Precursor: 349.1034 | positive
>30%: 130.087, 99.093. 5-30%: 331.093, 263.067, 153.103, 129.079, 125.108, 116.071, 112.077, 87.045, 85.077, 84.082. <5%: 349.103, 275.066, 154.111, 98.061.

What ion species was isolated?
[M+H]+
Determine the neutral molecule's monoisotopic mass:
348.0955
Q: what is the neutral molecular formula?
C14H18F2N2O4S
Fragment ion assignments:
331.093 C14H17F2N2O3S+, 130.087 C6H12NO2+, 125.108 C7H13N2+, 99.093 C5H11N2+, 87.045 C4H7O2+
Annotated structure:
C1CN(CCCC(=O)O)CCN1S(=O)(=O)c1cc(F)ccc1F
Instrument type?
Bruker timsTOF Pro 2
Which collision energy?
40 eV
Collision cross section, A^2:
175.7
